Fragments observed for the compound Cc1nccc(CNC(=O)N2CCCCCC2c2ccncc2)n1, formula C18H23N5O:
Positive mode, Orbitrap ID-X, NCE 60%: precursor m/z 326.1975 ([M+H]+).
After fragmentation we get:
MAJOR (over 30%) | 80.0494 [C5H6N+]	93.0572 [C6H7N+]	98.0963 [C6H12N+]	107.0603 [C6H7N2+]	118.0651 [C8H8N+]	119.0729 [C8H9N+]	120.0444 [C7H6NO+]	150.0663 [C7H8N3O+]	175.1231 [C11H15N2+]	203.1181 [C12H15N2O+]
MODERATE (5 to 30%) | 106.0651 [C7H8N+]	132.0808 [C9H10N+]
